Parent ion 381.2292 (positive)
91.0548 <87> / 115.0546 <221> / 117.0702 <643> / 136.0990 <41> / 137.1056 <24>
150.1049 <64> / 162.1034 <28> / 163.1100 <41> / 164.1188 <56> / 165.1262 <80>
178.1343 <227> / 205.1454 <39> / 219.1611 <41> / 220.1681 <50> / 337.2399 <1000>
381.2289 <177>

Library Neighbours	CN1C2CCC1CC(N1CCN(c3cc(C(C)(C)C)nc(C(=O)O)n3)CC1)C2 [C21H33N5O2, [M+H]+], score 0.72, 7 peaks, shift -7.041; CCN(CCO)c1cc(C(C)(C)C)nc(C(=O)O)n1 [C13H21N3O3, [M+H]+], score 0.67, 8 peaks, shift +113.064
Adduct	[M+H]+
Formula	C22H28N4O2
Fragments	337.2399 C21H29N4+; 219.1611 C12H19N4+; 178.1343 C10H16N3+; 164.1188 C9H14N3+; 150.1049 C8H12N3+; 117.0702 C9H9+; 115.0546 C9H7+; 91.0548 C7H7+
Diagnostic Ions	91.0548 = benzyl/tropylium
Smiles	C1CN(c2cc(C(C)(C)C)nc(C(=O)O)n2)CCN1CC=Cc1ccccc1
Instrument	Bruker timsTOF Pro 2
Collision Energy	stepped 20/40/60 eV
Ccs	210.5
